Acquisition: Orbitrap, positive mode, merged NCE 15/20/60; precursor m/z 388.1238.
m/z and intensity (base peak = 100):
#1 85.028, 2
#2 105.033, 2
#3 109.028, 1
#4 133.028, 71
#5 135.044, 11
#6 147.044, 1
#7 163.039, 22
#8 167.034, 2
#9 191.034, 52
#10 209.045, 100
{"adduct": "[M+NH4]+", "fragments": "209.045 C10H9O5+, 191.034 C10H7O4+, 133.028 C8H5O2+", "formula": "C16H18O10", "name": "Thyrsifloside", "smiles": "O=C(O)C=Cc1cc2c(cc1OC1OC(CO)C(O)C(O)C1O)OCO2"}
